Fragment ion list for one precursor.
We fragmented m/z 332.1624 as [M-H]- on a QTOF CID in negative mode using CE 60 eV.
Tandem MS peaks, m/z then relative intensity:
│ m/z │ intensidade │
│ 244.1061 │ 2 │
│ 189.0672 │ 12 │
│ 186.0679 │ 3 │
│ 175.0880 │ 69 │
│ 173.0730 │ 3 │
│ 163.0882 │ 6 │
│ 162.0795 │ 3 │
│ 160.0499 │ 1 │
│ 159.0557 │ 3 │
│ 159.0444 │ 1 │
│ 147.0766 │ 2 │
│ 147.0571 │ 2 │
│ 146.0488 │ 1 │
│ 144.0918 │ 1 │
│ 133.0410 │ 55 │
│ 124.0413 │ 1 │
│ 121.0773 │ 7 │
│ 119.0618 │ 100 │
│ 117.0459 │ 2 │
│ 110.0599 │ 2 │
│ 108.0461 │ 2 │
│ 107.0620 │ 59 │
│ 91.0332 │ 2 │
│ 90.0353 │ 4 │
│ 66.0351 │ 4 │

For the [M-H]- case the neutral comes to 332.1624 + 1.0073 = 333.1697 Da.
With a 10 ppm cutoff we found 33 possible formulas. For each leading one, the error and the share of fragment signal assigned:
C17H23N3O4 +2.5 ppm, 99%
C15H20FN7O -5.0 ppm, 100%
C11H24N7O3P +5.6 ppm, 98%
C17H24ClN5 -7.0 ppm, 95%
C10H20FN9O3 +7.1 ppm, 98%
Tied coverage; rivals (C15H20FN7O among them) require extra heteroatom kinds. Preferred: C17H23N3O4, +2.5 ppm, RDBE 8.
Going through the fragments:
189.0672 C10H9N2O2-, loss of C7H13NO2
175.0880 C10H11N2O-, loss of C7H11NO3
163.0882 C9H11N2O-, loss of C8H11NO3
133.0410 C7H5N2O-, loss of C10H17NO3
121.0773 C7H9N2-, loss of C10H13NO4
119.0618 C7H7N2-, loss of C10H15NO4
107.0620 C6H7N2-, loss of C11H15NO4
Q: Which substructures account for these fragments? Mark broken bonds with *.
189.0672 *C(=O)Nc1cccc(NC(=O)CC)c1
163.0882 *Nc1cccc(NC(=O)CC)c1
107.0620 *Nc1cccc(N*)c1
Spectrum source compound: c1cc(NC(=O)CC)cc(NC(=O)C2CCCN(C(=O)OC)C2)c1, C17H23N3O4.
